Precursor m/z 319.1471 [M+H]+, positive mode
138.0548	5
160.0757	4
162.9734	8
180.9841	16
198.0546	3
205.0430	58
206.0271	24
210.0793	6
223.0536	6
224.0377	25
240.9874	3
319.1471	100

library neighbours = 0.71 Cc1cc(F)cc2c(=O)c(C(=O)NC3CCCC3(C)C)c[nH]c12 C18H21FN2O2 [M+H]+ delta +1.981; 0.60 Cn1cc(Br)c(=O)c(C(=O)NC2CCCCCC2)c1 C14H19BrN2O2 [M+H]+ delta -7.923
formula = C17H22N2O2S
fragments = 223.0536 C10H11N2O2S+; 206.0271 C10H8NO2S+; 205.0430 C10H9N2OS+
rdbe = 8
smiles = c1(=O)c2c(C(=O)NC3CCCCCC3)c(C)sc2ccn1C
name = N-CYCLOHEPTYL-2,5-DIMETHYL-4-OXO-4H,5H-THIENO[3,2-C]PYRIDINE-3-CARBOXAMIDE
instrument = Orbitrap ID-X
collision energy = 20% (normalized)
